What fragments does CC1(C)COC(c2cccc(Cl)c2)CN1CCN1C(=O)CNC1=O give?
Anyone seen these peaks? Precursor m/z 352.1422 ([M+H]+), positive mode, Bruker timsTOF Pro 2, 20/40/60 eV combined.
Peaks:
99.0561/0.21
103.0552/0.02
127.0512/0.34
138.0239/0.06
153.0348/0.02
154.0424/0.02
280.0851/0.32
352.1427/1.00
CCS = 185.0
